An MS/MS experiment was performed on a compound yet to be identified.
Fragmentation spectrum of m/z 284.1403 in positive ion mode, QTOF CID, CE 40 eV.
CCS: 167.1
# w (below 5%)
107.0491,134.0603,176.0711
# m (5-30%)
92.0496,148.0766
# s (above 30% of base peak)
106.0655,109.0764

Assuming [M+H]+, what neutral mass results? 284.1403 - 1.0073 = 283.1330 Da.
Of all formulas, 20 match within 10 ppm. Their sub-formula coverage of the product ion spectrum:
C9H17N9S +0.9 ppm, 100%
C16H17N3O2 +3.3 ppm, 100%
C11H18ClN7 +6.4 ppm, 100%
C11H15F2N7 -9.5 ppm, 100%
The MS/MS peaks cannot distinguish C16H17N3O2 from C9H17N9S. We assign C16H17N3O2 (+3.3 ppm error, RDBE 10).
What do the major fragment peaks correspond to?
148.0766 C9H10NO+, loss of C7H8N2O
109.0764 C6H9N2+, loss of C10H9NO2
106.0655 C7H8N+, loss of C9H10N2O2
92.0496 C6H6N+, loss of C10H12N2O2
Assign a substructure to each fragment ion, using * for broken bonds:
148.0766 *Cc1ccc(NC(C)=O)cc1
109.0764 *Nc1cc(C)ccn1
106.0655 *Cc1ccc(N*)cc1
92.0496 *c1cc(C)ccn1
Candidate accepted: CC(=O)Nc1ccc(CC(=O)Nc2cc(C)ccn2)cc1, C16H17N3O2.
